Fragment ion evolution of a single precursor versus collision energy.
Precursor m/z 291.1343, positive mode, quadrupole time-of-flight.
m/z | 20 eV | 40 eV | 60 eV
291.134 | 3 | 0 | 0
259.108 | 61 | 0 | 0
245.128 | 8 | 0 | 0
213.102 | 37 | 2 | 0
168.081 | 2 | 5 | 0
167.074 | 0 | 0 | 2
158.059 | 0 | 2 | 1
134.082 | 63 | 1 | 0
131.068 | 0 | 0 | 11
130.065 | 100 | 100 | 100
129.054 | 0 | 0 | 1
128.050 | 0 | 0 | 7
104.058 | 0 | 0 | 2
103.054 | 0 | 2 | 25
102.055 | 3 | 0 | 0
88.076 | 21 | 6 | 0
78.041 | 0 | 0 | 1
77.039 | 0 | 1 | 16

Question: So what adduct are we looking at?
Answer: [M+H]+
Question: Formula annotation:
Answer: C15H18N2O4
Question: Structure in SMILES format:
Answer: COCCC(NC(=O)Cc1c[nH]c2ccccc12)C(=O)O
